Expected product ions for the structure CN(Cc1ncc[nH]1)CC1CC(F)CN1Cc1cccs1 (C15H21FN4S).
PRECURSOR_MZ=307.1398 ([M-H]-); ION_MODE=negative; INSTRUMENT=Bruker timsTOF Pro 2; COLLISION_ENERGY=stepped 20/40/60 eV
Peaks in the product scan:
strong (>30%): 287.134
medium (5-30%): 80.038 80.041 110.072 207.096 307.141
Ion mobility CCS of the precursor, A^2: 172.1
